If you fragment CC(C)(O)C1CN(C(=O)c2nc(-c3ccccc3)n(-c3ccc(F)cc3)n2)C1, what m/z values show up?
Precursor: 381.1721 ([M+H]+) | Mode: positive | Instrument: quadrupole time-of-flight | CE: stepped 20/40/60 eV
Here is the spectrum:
strong (>30%): 266.0735 [C15H9FN3O+] 381.1728 [C21H22FN4O2+]
medium (5-30%): 83.0298 95.0298 [C6H4F+] 135.0362 284.0844 [C15H11FN3O2+] 295.0992 [C16H12FN4O+]
weak (<5%): 123.0360 129.0454 283.0995 [C15H12FN4O+] 363.1627 [C21H20FN4O+]
